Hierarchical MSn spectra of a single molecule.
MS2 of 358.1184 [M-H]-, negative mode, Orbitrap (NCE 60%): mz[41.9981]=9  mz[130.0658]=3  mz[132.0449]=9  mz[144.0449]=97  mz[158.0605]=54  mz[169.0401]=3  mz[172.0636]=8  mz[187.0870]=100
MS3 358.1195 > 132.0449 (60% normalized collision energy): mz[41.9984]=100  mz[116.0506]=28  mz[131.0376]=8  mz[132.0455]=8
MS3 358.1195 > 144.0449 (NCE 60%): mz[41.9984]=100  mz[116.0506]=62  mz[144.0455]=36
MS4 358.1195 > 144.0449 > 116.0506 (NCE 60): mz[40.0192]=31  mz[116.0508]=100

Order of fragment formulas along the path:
C21H16N3O3- -(C13H10N2O2)-> C8H6NO-
C21H16N3O3- -(C12H10N2O2)-> C9H6NO- -(CO)-> C8H6N-
Give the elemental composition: C21H17N3O3
Structure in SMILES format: O=C(c1c[nH]c(=O)c2ccccc12)N1CCC2(C1)C(=O)Nc1ccccc12
